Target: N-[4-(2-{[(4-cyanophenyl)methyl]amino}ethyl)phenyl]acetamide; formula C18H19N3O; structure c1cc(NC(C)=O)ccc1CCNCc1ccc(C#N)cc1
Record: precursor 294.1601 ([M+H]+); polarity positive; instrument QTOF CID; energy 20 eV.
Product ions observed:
below 5%: 121.0655 277.1340 | 5-30%: 235.1236 294.1609 | above 30% of base peak: 120.0814 162.0920
Ion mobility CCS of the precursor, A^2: 173.2
